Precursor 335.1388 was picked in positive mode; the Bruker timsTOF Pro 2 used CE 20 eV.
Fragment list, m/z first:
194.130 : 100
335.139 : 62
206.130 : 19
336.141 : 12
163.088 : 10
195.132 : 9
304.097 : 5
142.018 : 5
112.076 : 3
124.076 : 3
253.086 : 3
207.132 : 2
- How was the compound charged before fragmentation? [M+H]+
- Composition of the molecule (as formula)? C15H19ClN6O
- Please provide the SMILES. CN1C(=O)CCC(CNc2ncc(Cl)cn2)C1c1nccn1C
- Which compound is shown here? (5R,6S)-5-{[(5-chloropyrimidin-2-yl)amino]methyl}-1-methyl-6-(1-methyl-1H-imidazol-2-yl)piperidin-2-one
